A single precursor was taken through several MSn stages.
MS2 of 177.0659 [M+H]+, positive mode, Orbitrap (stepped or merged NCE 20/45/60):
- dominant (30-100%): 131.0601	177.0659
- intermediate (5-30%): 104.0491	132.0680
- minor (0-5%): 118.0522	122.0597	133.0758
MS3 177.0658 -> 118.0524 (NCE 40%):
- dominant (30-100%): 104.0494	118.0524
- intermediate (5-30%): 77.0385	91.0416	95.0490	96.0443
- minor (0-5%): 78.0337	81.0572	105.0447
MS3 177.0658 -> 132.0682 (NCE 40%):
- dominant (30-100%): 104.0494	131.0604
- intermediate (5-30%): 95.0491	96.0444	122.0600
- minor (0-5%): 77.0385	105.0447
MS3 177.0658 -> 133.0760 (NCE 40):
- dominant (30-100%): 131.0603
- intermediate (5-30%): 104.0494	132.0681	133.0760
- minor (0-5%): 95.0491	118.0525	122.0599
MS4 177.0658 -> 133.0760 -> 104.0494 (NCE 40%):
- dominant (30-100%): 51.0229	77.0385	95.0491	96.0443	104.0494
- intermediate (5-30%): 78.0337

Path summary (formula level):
C9H9N2O2+ -(C2H3O2)-> C7H6N2+
C9H9N2O2+ -(CHO2)-> C8H8N2+
C9H9N2O2+ -(CO2)-> C8H9N2+ -(CH3N)-> C7H6N+
{"formula": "C9H8N2O2", "smiles": "O=C(O)Cc1c[nH]c2ncccc12"}
